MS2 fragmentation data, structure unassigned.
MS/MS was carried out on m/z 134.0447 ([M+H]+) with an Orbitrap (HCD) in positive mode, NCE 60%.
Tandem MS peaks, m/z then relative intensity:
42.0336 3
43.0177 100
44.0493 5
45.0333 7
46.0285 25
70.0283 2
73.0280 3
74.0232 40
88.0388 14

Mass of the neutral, [M+H]+ basis: 134.0447 - 1.0073 = 133.0374 Da
Within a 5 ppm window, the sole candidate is C4H7NO4 (error -0.6 ppm, RDBE 2).
Reading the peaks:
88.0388 C3H6NO2+, loss of formic acid (or H2O + CO) (CH2O2)
74.0232 C2H4NO2+, loss of acetic acid (C2H4O2)
46.0285 CH4NO+, loss of C3H4O3
45.0333 C2H5O+, loss of C2H3NO3
44.0493 C2H6N+, loss of C2H2O4
43.0177 C2H3O+, loss of C2H5NO3
42.0336 C2H4N+, loss of C2H4O4
Substructure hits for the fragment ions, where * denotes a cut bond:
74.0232 *C(N)C(=O)O
We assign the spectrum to L-aspartic acid, formula C4H7NO4, SMILES NC(CC(=O)O)C(=O)O.
Note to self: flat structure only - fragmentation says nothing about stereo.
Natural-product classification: Amino acids and Peptides; Small peptides
What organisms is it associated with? Caenorhabditis elegans, Homo sapiens, among others
